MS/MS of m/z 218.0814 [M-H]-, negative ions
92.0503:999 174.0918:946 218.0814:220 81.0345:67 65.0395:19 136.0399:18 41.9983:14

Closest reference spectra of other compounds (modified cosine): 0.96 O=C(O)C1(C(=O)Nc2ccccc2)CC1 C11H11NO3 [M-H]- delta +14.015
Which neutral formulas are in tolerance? C7H13F4NO2 (+2.0 ppm), C10H15F2NS (-3.0 ppm), C12H13NO3 (-4.0 ppm); 5 CHNOPSFCl formulas within 5 ppm
Proposed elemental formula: C12H13NO3
Assign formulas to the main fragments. 174.0918 C11H12NO-, 92.0503 C6H6N-, 81.0345 C5H5O-
What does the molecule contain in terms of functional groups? carboxylic acid; amide; benzene ring
SMILES: CC1CC1C(=O)Nc1ccc(C(=O)O)cc1
Instrument: Orbitrap ID-X, MSn scans merged into one pseudo-MS2
Energy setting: NCE 20/30/40/60 merged
